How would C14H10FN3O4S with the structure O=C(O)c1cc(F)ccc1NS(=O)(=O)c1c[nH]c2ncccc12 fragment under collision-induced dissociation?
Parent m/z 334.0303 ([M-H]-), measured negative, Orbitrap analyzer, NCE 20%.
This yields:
STRONG [> 30 %]: 290.0398 [C13H9FN3O2S-], 334.0297 [C14H9FN3O4S-], 215.9765. MEDIUM [5–30 %]: 226.0779, 254.0729, 154.0303. WEAK [≤ 5 %]: 117.0454 [C7H5N2-], 152.0146, 199.0670.
